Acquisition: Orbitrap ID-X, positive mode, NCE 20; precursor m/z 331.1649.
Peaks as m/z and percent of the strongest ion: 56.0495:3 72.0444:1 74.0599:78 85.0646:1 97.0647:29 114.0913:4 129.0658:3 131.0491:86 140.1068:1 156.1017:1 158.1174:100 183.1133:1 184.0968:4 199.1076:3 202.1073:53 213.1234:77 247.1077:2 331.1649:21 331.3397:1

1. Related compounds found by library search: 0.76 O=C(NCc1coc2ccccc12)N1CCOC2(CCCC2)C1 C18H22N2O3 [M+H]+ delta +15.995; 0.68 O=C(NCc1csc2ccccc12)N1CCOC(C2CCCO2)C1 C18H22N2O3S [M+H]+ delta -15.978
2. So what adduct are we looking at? [M+H]+
3. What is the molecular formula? C18H22N2O4
4. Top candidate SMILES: O=C(NCc1coc2ccccc12)N1CCOC2(CCCOC2)C1
